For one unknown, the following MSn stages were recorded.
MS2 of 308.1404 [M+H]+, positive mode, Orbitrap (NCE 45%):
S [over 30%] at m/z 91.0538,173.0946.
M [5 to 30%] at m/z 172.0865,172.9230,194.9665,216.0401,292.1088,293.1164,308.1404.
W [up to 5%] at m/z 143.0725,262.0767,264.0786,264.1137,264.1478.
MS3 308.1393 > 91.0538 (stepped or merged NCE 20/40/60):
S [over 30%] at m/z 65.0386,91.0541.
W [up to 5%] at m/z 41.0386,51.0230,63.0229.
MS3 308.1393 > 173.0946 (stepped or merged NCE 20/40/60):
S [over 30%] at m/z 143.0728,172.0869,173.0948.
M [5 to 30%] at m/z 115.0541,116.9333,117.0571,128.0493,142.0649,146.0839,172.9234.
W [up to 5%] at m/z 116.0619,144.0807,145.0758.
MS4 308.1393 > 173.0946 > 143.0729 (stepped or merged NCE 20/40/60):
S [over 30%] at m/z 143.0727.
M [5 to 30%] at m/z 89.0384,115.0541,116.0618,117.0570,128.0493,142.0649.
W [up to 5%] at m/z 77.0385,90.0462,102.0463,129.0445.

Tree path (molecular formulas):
C18H18N3O2+ -(C11H11N3O2)-> C7H7+
C18H18N3O2+ -(C8H7O2)-> C10H11N3+ -(H2N2)-> C10H9N+
1. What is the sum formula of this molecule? C18H17N3O2
2. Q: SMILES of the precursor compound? COc1cc(O)ccc1C1Nc2ccccc2-c2cc(C)nn21
